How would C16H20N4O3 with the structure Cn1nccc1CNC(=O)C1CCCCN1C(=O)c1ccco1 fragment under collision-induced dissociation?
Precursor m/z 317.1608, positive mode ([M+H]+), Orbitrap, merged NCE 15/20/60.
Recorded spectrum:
{"mz": [95.0125, 178.0864, 206.0813],
 "intensity": [100, 68, 68]}
